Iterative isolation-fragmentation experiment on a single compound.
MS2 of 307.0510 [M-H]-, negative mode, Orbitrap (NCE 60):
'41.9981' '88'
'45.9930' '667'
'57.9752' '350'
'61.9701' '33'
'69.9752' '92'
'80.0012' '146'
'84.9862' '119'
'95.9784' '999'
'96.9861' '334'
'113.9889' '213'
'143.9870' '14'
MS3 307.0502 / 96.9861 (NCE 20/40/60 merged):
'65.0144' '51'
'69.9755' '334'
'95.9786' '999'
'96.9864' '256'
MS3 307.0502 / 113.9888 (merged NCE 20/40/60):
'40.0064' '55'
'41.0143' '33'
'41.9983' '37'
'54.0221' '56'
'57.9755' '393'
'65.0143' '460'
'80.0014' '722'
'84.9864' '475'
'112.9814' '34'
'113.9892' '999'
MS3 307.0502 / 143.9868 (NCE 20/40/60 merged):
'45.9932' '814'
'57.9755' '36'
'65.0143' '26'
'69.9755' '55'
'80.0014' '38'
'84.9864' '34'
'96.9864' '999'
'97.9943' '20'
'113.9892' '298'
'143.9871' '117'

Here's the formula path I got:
C12H11N4O4S-, minus C9H10N2O4 gives C3HN2S-
C12H11N4O4S-, minus C9H9N2O3 gives C3H2N2OS-
C12H11N4O4S-, minus C9H9NO2 gives C3H2N3O2S-
{"formula": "C12H12N4O4S", "smiles": "COc1ccc(CNC(=O)Nc2ncc([N+](=O)[O-])s2)cc1", "name": "AR-A014418"}
